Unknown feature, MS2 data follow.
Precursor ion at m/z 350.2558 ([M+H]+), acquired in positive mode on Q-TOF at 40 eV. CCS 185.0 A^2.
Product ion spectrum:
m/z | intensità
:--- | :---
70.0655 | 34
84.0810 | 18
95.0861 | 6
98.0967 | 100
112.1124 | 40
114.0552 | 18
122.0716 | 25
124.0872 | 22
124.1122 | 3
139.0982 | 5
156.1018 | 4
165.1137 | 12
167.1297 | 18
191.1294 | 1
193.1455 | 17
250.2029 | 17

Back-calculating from [M+H]+, 350.2558 - 1.0073 yields a neutral mass of 349.2485 Da.
10 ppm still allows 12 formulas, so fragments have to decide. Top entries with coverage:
C18H31N5O2 +2.1 ppm, 100%
C16H36N3O3P -2.6 ppm, 86%
C13H29F2N9 -8.2 ppm, 72%
C23H31N3 -9.4 ppm, 73%
C18H36FNO2S +9.9 ppm, 83%
C18H31N5O2 is favoured by the fragmentation data (+2.1 ppm; RDBE 6).
So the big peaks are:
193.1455 C10H17N4+, loss of C8H15NO2
167.1297 C8H15N4+, loss of C10H17NO2
124.0872 C6H10N3+, loss of C12H22N2O2
122.0716 C6H8N3+, loss of C12H24N2O2
114.0552 C5H8NO2+, loss of C13H24N4
112.1124 C7H14N+, loss of C11H18N4O2
98.0967 C6H12N+, loss of C12H20N4O2
84.0810 C5H10N+, loss of C13H22N4O2
70.0655 C4H8N+, loss of C14H24N4O2; pyrrolinium (proline/pyrrolidine immonium)
Annotation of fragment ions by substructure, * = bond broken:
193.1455 *C(*)CC(C)NC1CCCn2ncnc21
167.1297 *C(C)NC1CCCn2ncnc21
124.0872 *C1CCCn2ncnc21
122.0716 *C1CCCn2ncnc21
Structure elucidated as CC(C)(C)OC(=O)N1CCCC1CC(C)NC1CCCn2ncnc21; its formula is C18H31N5O2.
